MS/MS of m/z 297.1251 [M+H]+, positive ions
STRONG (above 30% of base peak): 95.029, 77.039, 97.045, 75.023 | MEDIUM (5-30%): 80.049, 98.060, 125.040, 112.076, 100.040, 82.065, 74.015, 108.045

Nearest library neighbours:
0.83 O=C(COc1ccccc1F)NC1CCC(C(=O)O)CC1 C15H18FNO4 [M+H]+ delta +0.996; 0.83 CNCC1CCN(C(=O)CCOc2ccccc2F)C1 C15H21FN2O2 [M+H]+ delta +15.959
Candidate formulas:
C16H21ClO3 (-0.3 ppm), C11H18F2N2O5 (-1.9 ppm), C14H17FN2O4 (+2.0 ppm), C8H21N6O2PS (-2.1 ppm), C14H17F5O (-7.2 ppm); 32 CHNOPSFCl formulas within 10 ppm
Chemical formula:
C14H17FN2O4
Fragment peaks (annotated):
97.045 C6H6F+; 95.029 C6H4F+; 80.049 C5H6N+; 77.039 C6H5+; 75.023 C6H3+
Determine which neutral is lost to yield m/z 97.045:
C8H12N2O4
Exam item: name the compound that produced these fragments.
1-[2-(2-fluorophenoxy)acetyl]-4-hydroxypiperidine-4-carboxamide
Please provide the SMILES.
NC(=O)C1(O)CCN(C(=O)COc2ccccc2F)CC1
Instrument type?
Bruker timsTOF Pro 2
Energy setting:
60 eV
Collision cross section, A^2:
165.3
